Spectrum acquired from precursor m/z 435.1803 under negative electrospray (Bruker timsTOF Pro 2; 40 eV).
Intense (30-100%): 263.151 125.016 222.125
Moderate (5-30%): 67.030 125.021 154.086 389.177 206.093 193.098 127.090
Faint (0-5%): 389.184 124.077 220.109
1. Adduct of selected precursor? [M+HCOO]-
2. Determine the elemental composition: C20H27ClN4O2
3. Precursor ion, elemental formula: C21H28ClN4O4-
4. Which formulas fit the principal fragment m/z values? 263.151 C13H19N4O2-, 222.125 C11H16N3O2-, 125.016 C7H6Cl-
5. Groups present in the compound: amide; alcohol; tertiary amine; benzene ring; pyrazole; aryl chloride
6. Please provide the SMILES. CCN(CC(=O)NC1CC(Cn2cccn2)CC1O)Cc1ccc(Cl)cc1
